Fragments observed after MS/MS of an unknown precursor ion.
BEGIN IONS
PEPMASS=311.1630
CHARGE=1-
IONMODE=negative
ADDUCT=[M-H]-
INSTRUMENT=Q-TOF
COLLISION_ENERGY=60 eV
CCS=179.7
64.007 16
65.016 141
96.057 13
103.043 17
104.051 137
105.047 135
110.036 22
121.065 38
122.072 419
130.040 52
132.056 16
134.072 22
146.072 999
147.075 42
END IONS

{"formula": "C16H20N6O", "smiles": "Cc1cc(C)c(C#N)c(NCC2CCOC2c2nnc(C)[nH]2)n1", "name": "4,6-dimethyl-2-({[(2S,3S)-2-(5-methyl-4H-1,2,4-triazol-3-yl)oxolan-3-yl]methyl}amino)pyridine-3-carbonitrile"}
